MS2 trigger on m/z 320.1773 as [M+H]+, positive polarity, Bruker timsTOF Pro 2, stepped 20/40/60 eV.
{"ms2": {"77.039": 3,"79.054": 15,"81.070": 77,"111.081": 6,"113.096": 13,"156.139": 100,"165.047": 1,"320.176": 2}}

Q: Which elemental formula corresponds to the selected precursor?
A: C17H23FN3O2+
Q: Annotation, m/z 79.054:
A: C6H7+
Q: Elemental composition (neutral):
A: C17H22FN3O2
Q: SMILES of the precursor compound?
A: n1nc(-c2ccc(F)cc2)oc1CN(C)C1CCC(OC)CC1
